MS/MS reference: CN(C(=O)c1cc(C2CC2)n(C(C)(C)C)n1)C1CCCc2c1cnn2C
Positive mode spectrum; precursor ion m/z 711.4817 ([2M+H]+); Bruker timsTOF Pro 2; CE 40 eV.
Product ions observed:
Low (0-5%): 136.085 [C7H10N3+] 244.143 [C14H18N3O+]
Mid (5-30%): 166.098 [C8H12N3O+]
High (30-100%): 135.092 [C8H11N2+] 222.160 [C12H20N3O+]
CCS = 277.0
